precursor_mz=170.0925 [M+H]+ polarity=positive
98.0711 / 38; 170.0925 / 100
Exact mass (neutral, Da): 169.0851
Which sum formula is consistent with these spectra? C7H11N3O2
Product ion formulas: 98.0711 C4H8N3+
Proposed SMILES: OC(=O)CCn1nc(C)nc1C
Instrument: Orbitrap ID-X
Collision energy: NCE 20
